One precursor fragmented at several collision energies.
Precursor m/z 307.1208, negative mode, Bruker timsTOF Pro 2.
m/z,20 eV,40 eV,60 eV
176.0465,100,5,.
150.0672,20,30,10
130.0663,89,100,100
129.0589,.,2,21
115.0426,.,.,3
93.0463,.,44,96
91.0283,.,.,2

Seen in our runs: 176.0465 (C8H6N3O2-) tops the low-energy scan, 130.0663 (C9H8N-) tops the high-energy scan.
ADDUCT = [M-H]-
FRAGMENTS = 176.0465 C8H6N3O2-; 150.0672 C7H8N3O-; 130.0663 C9H8N-; 129.0589 C9H7N-; 93.0463 C5H5N2-
FORMULA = C17H16N4O2
SMILES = C(=O)(NCC(=O)Nc1ccccn1)c1c(C)[nH]c2ccccc12
